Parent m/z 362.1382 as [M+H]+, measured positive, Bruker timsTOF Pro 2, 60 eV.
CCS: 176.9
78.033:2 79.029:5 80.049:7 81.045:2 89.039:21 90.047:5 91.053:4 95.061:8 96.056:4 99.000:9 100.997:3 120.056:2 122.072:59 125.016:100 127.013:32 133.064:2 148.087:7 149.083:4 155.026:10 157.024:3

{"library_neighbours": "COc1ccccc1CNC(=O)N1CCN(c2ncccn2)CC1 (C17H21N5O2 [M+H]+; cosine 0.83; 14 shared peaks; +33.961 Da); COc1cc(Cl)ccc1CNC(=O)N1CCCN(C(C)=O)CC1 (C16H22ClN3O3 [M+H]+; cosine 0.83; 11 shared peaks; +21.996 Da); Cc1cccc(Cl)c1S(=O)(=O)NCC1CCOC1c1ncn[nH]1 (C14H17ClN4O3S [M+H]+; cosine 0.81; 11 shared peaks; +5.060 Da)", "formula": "C17H20ClN5O2", "fragments": "155.026 C8H8ClO+, 148.087 C8H10N3+, 125.016 C7H6Cl+, 122.072 C6H8N3+, 99.000 C5H4Cl+, 95.061 C5H7N2+, 89.039 C7H5+, 80.049 C5H6N+", "diagnostic_ions": "125.016 = chlorobenzyl; 91.053 = benzyl/tropylium", "rdbe": "10", "smiles": "COc1cc(Cl)ccc1CNC(=O)N1CCN(c2ncccn2)CC1"}
